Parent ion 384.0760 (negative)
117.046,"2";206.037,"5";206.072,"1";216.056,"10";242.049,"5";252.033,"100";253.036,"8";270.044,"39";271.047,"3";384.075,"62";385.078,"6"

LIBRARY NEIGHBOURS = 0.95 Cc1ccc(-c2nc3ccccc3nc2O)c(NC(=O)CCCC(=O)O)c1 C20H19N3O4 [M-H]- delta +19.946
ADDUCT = [M-H]-
CANDIDATE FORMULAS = C10H18F3NO11 (+0.2 ppm), C19H16ClN3O4 (+0.9 ppm), C12H24ClF3NO3PS (-5.8 ppm), C17H15ClF3N3O2 (+7.2 ppm); 162 CHNOPSFCl formulas within 10 ppm
FORMULA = C19H16ClN3O4
FRAGMENTS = 270.044 C14H9ClN3O-; 252.033 C14H7ClN3-; 216.056 C14H6N3-
NAME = 4-{[5-chloro-2-(3-hydroxyquinoxalin-2-yl)phenyl]carbamoyl}butanoic acid
SMILES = O=C(O)CCCC(=O)Nc1cc(Cl)ccc1-c1nc2ccccc2nc1O
INSTRUMENT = Bruker timsTOF Pro 2
COLLISION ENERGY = stepped 20/40/60 eV
CCS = 187.6
